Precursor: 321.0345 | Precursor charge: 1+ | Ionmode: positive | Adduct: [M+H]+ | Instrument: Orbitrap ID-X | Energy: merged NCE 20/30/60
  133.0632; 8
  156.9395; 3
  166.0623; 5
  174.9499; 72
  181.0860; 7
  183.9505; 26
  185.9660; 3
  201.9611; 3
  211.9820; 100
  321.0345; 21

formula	C13H13BrN4O
smiles	Cc1cc(OC2CN(c3ncc(Br)cn3)C2)ccn1
